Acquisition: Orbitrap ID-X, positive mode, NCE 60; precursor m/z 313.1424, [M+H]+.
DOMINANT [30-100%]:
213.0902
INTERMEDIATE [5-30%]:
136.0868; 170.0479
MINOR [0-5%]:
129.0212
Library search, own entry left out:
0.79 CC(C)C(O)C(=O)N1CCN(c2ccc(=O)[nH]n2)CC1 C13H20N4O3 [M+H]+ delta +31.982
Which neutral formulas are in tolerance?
C14H21ClN4O2 (-0.6 ppm), C14H20F4O3 (+0.9 ppm), C11H24N2O6S (-1.2 ppm), C19H20O4 (-3.3 ppm), C13H25ClO6 (+3.7 ppm); 19 CHNOPSFCl formulas within 5 ppm
What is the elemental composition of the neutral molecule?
C14H21ClN4O2
Which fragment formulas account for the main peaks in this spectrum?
213.0902 C9H14ClN4+; 170.0479 C7H9ClN3+; 136.0868 C7H10N3+
Substructure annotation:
carbamate, piperazine, pyrimidine, aryl chloride
In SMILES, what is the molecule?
Cc1nc(Cl)cc(N2CCN(C(=O)OC(C)(C)C)CC2)n1
